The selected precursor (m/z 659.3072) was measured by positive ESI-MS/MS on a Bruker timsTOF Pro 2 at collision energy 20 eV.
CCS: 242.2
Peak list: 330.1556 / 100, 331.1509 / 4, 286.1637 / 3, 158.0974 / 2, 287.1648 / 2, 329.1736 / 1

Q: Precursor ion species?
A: [2M+H]+
Q: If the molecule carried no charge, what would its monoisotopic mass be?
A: 329.1488
Q: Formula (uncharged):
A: C16H19N5O3
Q: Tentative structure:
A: CCNC(=O)N1CCc2c(cccc2-n2nnc(C(=O)O)c2C)C1
Q: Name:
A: 1-[2-(ethylcarbamoyl)-1,2,3,4-tetrahydroisoquinolin-5-yl]-5-methyl-1H-1,2,3-triazole-4-carboxylic acid
